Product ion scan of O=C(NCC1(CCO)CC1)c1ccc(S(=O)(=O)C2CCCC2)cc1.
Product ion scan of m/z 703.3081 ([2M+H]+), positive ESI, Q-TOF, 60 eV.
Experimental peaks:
strong (>30%): 237.059 [C12H13O3S+] 254.085 [C12H16NO3S+]
medium (5-30%): 81.071 [C6H9+] 99.082 [C6H11O+] 168.996 [C7H5O3S+] 186.023 [C7H8NO3S+] 322.148 [C17H24NO3S+] 334.148 [C18H24NO3S+] 352.158 [C18H26NO4S+]
weak (<5%): 79.055 [C6H7+] 98.098 [C6H12N+] 121.029
Collision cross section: 263.5
